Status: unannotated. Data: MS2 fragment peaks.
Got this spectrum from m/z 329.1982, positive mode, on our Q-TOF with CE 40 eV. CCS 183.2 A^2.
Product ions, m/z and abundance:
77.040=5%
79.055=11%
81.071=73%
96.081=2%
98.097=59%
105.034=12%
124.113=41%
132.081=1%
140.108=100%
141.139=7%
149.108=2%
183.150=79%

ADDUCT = [M+H]+
FORMULA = C18H24N4O2
GROUPS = amide; secondary amine; benzene ring
SMILES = c1ccccc1-c1nc(C(C)NC2CCC(NC(C)=O)CC2)no1
